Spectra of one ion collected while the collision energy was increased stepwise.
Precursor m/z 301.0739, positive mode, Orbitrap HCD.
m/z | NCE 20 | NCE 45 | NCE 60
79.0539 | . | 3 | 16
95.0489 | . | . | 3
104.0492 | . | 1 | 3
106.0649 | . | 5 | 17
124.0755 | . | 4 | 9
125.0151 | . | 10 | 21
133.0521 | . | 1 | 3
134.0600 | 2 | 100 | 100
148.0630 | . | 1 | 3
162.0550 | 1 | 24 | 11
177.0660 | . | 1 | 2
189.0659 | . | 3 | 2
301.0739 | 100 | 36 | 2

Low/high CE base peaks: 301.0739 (C16H14ClN2O2+) / 134.0600 (C8H8NO+).
1. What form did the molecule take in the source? [M+H]+
2. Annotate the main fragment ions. 162.0550 C9H8NO2+; 134.0600 C8H8NO+; 125.0151 C7H6Cl+; 106.0649 C7H8N+; 79.0539 C6H7+
3. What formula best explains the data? C16H13ClN2O2
4. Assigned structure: Cc1ccc2oc(C(=O)NCc3ccc(Cl)cc3)cc2n1
